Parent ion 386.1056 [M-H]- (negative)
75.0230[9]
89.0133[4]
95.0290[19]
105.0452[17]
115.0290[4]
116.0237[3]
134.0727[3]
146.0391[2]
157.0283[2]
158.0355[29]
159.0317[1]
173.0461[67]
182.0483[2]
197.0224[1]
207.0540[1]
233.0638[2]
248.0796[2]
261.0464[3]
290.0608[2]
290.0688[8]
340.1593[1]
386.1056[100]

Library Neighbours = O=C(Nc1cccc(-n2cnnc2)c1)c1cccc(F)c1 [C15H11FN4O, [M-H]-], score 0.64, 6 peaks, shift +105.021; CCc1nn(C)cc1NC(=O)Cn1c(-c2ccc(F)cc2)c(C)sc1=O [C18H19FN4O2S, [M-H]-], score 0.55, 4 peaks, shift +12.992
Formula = C21H14FN5O2
Precursor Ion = C21H13FN5O2-
Fragments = 173.0461 C8H5N4O-, 158.0355 C8H4N3O-, 95.0290 C6H4F-
Smiles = Cn1c(C#N)ccc1-c1nc(-c2cccc(NC(=O)c3ccccc3F)c2)no1
Instrument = Bruker timsTOF Pro 2
Collision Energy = 20/40/60 eV combined
Ccs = 203.6
